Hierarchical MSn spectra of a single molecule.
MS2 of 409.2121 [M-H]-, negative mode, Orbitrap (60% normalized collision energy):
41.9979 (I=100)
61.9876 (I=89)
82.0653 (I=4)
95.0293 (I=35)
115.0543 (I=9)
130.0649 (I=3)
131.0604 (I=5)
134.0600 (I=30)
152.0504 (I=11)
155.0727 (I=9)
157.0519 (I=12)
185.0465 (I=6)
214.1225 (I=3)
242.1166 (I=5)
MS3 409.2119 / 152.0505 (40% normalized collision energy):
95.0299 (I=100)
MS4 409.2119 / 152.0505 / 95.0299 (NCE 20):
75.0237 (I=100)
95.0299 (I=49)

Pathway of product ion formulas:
C24H29N2O4-, minus C13H23NO4 gives C11H6N-
Question: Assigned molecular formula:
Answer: C24H30N2O4
Question: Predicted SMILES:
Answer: c1ccc(CC(NC(=O)c2ccc(C)cc2)C(=O)NC(CC(C)C)C(=O)OC)cc1
